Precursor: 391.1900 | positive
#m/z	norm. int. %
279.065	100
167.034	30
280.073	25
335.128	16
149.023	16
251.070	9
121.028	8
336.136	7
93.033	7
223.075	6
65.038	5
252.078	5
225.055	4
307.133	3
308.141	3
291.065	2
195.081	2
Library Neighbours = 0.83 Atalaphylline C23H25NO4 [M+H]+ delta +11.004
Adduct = [M+H]+
Neutral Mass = 390.1831
Formula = C25H26O4
Neutral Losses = C4H8 (butene) to 335.128
Np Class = Shikimates and Phenylpropanoids > Flavonoids
Smiles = c12cc(O)c(CC=C(C)C)cc1c(=O)cc(-c1ccc(O)c(CC=C(C)C)c1)o2
Name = Licoflavone B
Main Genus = Glycyrrhiza
Instrument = Orbitrap ID-X
Collision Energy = NCE 60%
